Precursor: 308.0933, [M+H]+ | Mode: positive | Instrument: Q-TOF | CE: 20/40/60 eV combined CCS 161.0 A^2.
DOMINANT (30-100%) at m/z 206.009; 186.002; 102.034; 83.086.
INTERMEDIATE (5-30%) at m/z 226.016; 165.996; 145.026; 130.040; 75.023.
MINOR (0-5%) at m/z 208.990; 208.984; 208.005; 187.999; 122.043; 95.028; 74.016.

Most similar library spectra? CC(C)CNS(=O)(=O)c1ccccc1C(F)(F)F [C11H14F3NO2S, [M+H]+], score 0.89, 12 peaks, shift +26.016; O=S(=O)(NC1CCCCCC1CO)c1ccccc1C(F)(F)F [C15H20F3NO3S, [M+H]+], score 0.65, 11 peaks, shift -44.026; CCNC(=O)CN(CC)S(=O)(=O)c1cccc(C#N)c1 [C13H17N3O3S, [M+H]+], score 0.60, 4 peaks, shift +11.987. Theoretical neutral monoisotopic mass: 307.0854. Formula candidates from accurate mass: C13H16F3NO2S (+2.1 ppm), C8H19F2N3O3S2 (+7.9 ppm), C9H19ClFNO7 (+8.5 ppm); 52 CHNOPSFCl formulas within 10 ppm. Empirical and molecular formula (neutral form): C13H16F3NO2S. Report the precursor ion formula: C13H17F3NO2S+. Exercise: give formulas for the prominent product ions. 206.009 C7H6F2NO2S+, 186.002 C7H5FNO2S+, 83.086 C6H11+. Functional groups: sulfonamide, benzene ring, trifluoromethyl. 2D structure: O=S(=O)(NCC1CCCC1)c1ccccc1C(F)(F)F.
